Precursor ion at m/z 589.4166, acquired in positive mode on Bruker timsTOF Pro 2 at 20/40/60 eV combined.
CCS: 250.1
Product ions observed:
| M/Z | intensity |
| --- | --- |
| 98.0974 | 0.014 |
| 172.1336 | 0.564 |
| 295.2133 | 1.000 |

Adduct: [2M+H]+
Formula: C15H26N4O2
Smiles: COCC1CN(Cc2nnc(C3CC3)n2C)CC(C)(C)O1
